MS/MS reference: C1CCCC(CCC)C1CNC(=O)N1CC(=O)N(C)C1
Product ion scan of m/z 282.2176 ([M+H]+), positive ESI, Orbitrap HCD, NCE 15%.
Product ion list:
strong (>30%): 101.071 [C4H9N2O+] 239.175 [C13H23N2O2+]
medium (5-30%): 44.049 [C2H6N+] 282.218 [C15H28N3O2+]
weak (<5%): 73.076 [C3H9N2+]
